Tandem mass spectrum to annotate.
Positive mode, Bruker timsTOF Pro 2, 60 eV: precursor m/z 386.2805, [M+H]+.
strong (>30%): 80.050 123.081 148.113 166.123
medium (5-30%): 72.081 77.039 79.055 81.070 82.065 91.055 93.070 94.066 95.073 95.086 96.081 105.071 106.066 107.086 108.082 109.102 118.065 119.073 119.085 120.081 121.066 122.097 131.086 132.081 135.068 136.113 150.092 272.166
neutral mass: 385.2729
precursor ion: C23H36N3O2+
fragments: 166.123 C10H16NO+, 148.113 C10H14N+, 123.081 C8H11O+, 82.065 C5H8N+, 80.050 C5H6N+
diagnostic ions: 91.055 = benzyl/tropylium
formula: C23H35N3O2
rdbe: 8
groups: amide; methoxy; secondary amine; tertiary amine; benzene ring; piperidine; pyrrolidine
smiles: COc1cccc(C(CNC(=O)C2CCCC23CCNCC3)N2CCCC2)c1
